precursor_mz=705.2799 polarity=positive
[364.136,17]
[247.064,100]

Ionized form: [2M+Na]+
Provide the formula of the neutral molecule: C20H23NO2S
Which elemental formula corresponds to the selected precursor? C40H46N2NaO4S2+
Instrument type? Bruker timsTOF Pro 2
Collision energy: 40 eV
CCS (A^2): 265.0
